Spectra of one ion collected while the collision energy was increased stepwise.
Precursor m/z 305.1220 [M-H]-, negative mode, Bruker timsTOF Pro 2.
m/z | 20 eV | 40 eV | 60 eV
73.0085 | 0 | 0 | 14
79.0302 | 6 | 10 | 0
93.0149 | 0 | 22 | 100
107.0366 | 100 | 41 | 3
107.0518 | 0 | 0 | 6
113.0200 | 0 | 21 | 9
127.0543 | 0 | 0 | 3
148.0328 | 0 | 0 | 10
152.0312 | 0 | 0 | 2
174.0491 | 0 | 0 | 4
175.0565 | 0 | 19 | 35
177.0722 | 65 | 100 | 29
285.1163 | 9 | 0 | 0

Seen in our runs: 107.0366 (C4H3N4-) tops the low-energy scan, 93.0149 (C6H2F-) tops the high-energy scan.
Write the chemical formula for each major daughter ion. 113.0200 C6H3F2-, 107.0366 C4H3N4-, 93.0149 C6H2F-, 73.0085 C6H-
Which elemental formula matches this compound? C15H16F2N4O
Annotation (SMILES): O=C(Cn1ccnn1)NC1(c2ccc(F)cc2F)CCCC1
